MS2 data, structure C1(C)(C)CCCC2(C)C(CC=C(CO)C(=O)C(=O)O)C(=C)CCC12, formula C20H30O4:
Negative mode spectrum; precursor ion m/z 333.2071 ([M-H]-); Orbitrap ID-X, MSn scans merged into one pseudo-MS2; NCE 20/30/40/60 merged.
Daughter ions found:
S (above 30% of base peak): 289.2159
M (5-30%): 271.2055; 333.2054
W (below 5%): 98.0373
